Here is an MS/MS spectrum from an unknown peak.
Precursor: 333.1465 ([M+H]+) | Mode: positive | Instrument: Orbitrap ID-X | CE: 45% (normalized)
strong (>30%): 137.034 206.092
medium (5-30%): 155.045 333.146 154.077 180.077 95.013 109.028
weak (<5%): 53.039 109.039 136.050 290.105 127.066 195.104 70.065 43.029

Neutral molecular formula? C15H17FN6O2
Annotated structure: Cc1ncnc(N2CCN(C(=O)c3ccc(=O)n(C)n3)CC2)c1F
